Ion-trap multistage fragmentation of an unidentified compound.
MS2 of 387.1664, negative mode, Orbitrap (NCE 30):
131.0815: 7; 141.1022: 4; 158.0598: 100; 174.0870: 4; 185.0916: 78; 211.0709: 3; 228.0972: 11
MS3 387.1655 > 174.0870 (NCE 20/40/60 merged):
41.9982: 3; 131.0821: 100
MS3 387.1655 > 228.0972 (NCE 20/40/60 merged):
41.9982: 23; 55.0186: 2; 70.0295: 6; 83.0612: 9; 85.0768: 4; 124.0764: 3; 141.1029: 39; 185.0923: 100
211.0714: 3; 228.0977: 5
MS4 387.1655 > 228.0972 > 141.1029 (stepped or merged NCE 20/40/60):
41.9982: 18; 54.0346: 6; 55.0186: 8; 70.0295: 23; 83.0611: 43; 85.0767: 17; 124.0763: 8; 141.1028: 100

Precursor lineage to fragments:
C19H23N4O5- -(C10H9NO)-> C9H14N3O4- -(C2HNO3)-> C7H13N2O-
Question: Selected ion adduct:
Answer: [M-H]-
Question: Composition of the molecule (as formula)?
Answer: C19H24N4O5
Question: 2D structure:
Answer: CC(=O)c1cn(CCC(=O)NC(CCCNC(N)=O)C(=O)O)c2ccccc12
